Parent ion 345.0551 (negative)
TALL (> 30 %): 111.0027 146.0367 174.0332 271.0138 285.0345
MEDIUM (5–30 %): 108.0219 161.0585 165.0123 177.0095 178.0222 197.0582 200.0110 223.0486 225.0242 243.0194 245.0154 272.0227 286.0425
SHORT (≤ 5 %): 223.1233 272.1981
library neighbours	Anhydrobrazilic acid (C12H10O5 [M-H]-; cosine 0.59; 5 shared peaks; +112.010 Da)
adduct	[M-H]-
neutral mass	346.0623
formula	C16H14N2O5S
fragments	286.0425 C14H10N2O3S-, 285.0345 C14H9N2O3S-, 178.0222 C8H6N2OS-, 165.0123 C7H5N2OS-, 146.0367 C9H6O2-, 111.0027 C4H3N2S-, 108.0219 C6H4O2-
smiles	COc1cccc2c1OCC(C(=O)NCc1nc(C(=O)O)cs1)=C2
instrument	Bruker timsTOF Pro 2
collision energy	40 eV
ccs	202.9
